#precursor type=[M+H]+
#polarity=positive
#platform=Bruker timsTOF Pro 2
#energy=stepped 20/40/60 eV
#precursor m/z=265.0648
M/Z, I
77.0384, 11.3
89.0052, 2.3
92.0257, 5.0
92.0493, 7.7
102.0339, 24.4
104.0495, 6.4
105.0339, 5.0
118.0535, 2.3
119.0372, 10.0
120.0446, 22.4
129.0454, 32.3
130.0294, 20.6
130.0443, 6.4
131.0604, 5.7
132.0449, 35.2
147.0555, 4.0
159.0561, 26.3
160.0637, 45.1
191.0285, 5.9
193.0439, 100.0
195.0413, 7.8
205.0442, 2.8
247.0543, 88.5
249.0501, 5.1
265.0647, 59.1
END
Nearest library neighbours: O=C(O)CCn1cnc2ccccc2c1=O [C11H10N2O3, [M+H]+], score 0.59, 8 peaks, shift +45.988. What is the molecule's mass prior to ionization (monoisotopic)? 264.0569. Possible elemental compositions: C12H10ClFN4 (-1.1 ppm), C12H12N2O3S (+2.5 ppm), C9H16ClF3OS (+4.8 ppm), C8H12N2O8 (-7.0 ppm); 40 CHNOPSFCl formulas within 10 ppm. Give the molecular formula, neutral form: C12H12N2O3S. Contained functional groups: carboxylic acid; thioether; benzene ring; pyrimidine. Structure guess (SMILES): O=C(O)CCSCc1nc2ccccc2c(=O)[nH]1.
